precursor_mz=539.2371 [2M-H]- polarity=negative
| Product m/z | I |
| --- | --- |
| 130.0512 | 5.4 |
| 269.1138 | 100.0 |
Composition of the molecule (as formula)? C12H18N2O5. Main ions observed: 269.1138 C12H17N2O5-; 130.0512 C5H8NO3-. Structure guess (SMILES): CCN1CC(C(=O)N2CCOC(C(=O)O)C2)CC1=O. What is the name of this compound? 4-(1-ethyl-5-oxopyrrolidine-3-carbonyl)morpholine-2-carboxylic acid. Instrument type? Bruker timsTOF Pro 2. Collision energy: 40 eV. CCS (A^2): 223.2.
